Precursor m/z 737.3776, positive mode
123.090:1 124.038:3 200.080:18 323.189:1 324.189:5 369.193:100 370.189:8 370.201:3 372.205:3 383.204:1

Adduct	[2M+H]+
Formula	C20H24N4O3
Smiles	Cc1nc(C)n(-c2ccc(C(=O)N3C(C(=O)O)CC4CCCCC43)cc2)n1
Name	1-[4-(3,5-dimethyl-1H-1,2,4-triazol-1-yl)benzoyl]-octahydro-1H-indole-2-carboxylic acid
Instrument	Bruker timsTOF Pro 2
Collision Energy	40 eV
Ccs	278.0
